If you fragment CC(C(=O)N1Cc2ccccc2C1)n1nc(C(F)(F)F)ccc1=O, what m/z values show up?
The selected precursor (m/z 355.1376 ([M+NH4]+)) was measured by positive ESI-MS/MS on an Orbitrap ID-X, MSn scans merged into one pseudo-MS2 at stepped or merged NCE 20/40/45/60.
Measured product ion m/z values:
ion at 59.0489, 7 | ion at 65.0385, 6 | ion at 66.0337, 12 | ion at 67.0289, 28 | ion at 81.0446, 3 | ion at 87.0438, 73 | ion at 91.0541, 11 | ion at 93.0445, 11 | ion at 103.0541, 4 | ion at 119.0489, 9 | ion at 123.0550, 7 | ion at 130.0650, 6 | ion at 131.0489, 7 | ion at 137.0707, 40 | ion at 153.0657, 32 | ion at 178.0610, 4 | ion at 293.1398, 26 | ion at 309.1345, 36 | ion at 337.1298, 67 | ion at 355.1399, 100
